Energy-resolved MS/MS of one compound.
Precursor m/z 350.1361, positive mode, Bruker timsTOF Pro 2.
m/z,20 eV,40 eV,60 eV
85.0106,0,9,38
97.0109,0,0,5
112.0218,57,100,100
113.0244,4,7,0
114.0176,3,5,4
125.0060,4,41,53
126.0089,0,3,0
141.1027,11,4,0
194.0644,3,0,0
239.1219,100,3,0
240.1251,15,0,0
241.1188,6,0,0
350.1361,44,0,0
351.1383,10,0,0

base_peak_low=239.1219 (C12H19N2OS+); base_peak_high=112.0218 (C5H6NS+)
Name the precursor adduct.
[M+H]+
Provide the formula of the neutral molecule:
C17H23N3OS2
Output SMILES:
Cc1ccsc1C(=O)N1CCC(CN(C)Cc2scnc2C)C1
